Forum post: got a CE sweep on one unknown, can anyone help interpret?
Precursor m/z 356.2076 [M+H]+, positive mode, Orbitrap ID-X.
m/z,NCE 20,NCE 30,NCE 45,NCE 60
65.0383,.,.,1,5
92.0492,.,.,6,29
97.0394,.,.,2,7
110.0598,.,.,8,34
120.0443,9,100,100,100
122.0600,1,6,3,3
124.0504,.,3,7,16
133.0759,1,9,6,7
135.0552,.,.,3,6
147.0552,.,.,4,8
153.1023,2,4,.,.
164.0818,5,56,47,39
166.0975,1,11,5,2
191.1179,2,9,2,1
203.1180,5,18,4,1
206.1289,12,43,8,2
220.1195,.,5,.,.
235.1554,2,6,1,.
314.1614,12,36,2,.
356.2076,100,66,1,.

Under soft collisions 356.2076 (C19H26N5O2+) leads; under hard collisions 120.0443 (C7H6NO+) leads.
What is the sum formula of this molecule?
C19H25N5O2
Can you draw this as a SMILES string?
CCCOc1nccnc1N1CCC(N(C)C(=O)c2ccc(C)nc2)C1
What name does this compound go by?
N,6-DIMETHYL-N-[1-(3-PROPOXYPYRAZIN-2-YL)PYRROLIDIN-3-YL]PYRIDINE-3-CARBOXAMIDE
